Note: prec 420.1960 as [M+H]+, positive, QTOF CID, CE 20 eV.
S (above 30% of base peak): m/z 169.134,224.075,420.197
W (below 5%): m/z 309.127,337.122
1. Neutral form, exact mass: 419.1879
2. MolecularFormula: C21H29N3O4S
3. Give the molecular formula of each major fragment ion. 337.122 C16H21N2O4S+; 224.075 C11H14NO2S+; 169.134 C9H17N2O+
4. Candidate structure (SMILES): CN1CCC2(CCN(C(=O)C3CCCCN3S(=O)(=O)c3ccccc3)CC2)C1=O
